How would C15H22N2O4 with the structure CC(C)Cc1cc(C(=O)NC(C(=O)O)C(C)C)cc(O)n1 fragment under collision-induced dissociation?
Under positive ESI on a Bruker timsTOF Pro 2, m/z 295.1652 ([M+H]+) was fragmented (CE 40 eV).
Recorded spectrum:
m/z:94.0294 rel_int:21 assignment:C5H4NO+
m/z:105.0706 rel_int:7
m/z:108.0451 rel_int:7 assignment:C6H6NO+
m/z:109.0525 rel_int:8 assignment:C6H7NO+
m/z:132.0811 rel_int:8 assignment:C9H10N+
m/z:151.0997 rel_int:46 assignment:C9H13NO+
m/z:178.0869 rel_int:17 assignment:C10H12NO2+
m/z:180.1022 rel_int:7 assignment:C10H14NO2+
m/z:180.1390 rel_int:14
m/z:194.1545 rel_int:19
m/z:195.1130 rel_int:12 assignment:C10H15N2O2+
m/z:206.1058 rel_int:11 assignment:C11H14N2O2+
m/z:221.1655 rel_int:32 assignment:C13H21N2O+
m/z:231.1500 rel_int:15 assignment:C14H19N2O+
m/z:249.1604 rel_int:100 assignment:C14H21N2O2+
m/z:251.1760 rel_int:9 assignment:C14H23N2O2+
